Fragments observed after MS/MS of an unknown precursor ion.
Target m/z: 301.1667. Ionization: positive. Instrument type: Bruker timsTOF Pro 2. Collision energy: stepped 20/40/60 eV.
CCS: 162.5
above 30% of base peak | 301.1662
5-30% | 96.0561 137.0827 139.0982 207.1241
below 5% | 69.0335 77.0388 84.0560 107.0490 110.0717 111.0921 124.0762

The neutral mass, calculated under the [M+H]+ assumption, is 301.1667 - 1.0073 = 300.1594 Da.
Mass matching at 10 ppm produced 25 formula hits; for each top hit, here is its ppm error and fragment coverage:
C9H20N10S +0.4 ppm, 100%
C16H20N4O2 +2.7 ppm, 100%
C11H21ClN8 +5.5 ppm, 100%
C11H18F2N8 -9.4 ppm, 100%
Candidates C16H20N4O2 and C9H20N10S share identical fragment coverage; final call C16H20N4O2 (+2.7 ppm, RDBE 9).
Proposed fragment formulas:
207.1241 C10H15N4O+, loss of C6H6O
139.0982 C6H11N4+, loss of C10H10O2
137.0827 C6H9N4+, loss of C10H12O2
110.0717 C5H8N3+, loss of C11H13NO2
107.0490 C7H7O+, loss of C9H14N4O
96.0561 C4H6N3+, loss of C12H15NO2
84.0560 C3H6N3+, loss of C13H15NO2
77.0388 C6H5+, loss of C10H16N4O2; phenyl
69.0335 C4H5O+, loss of C12H16N4O
Pretty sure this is 1-{3-methyl-5H,6H,7H,8H-[1,2,4]triazolo[4,3-a]pyrazin-7-yl}-4-phenoxybutan-1-one, C16H20N4O2, SMILES Cc1nnc2n1CCN(C(=O)CCCOc1ccccc1)C2.
